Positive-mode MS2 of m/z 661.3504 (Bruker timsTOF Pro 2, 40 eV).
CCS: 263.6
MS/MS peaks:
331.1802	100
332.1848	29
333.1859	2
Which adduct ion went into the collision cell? [2M+H]+
What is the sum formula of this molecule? C22H22N2O
Assign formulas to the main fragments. 331.1802 C22H23N2O+
